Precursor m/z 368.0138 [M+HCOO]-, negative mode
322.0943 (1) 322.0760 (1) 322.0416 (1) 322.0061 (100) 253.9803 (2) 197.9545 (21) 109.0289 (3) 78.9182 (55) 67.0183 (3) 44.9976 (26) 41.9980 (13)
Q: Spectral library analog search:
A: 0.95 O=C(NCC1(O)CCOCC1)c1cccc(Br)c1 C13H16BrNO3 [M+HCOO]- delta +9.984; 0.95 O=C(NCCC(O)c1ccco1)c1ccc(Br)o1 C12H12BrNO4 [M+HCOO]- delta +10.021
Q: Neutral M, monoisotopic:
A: 323.0157
Q: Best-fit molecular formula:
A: C14H14BrNO3
Q: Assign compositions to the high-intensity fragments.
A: 78.9182 Br-; 67.0183 C4H3O-; 41.9980 CNO-
Q: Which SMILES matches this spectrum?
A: O=C(NCCC(O)c1ccoc1)c1cccc(Br)c1
Q: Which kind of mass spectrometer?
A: Orbitrap ID-X
Q: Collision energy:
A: merged NCE 15/20/60
